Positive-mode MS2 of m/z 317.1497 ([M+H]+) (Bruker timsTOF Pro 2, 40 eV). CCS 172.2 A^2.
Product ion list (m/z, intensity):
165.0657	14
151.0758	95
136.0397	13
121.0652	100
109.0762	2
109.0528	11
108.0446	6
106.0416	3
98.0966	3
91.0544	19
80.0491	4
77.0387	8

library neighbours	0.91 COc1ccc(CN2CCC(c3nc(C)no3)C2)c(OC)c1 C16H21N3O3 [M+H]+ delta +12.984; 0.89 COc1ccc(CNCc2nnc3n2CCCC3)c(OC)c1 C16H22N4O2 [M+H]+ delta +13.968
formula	C17H20N2O4
precursor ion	C17H21N2O4+
fragments	151.0758 C9H11O2+, 121.0652 C8H9O+, 91.0544 C7H7+
rdbe	9
groups	amide; methoxy; benzene ring; pyridine
smiles	COc1ccc(CN(C)C(=O)c2ccn(C)c(=O)c2)c(OC)c1
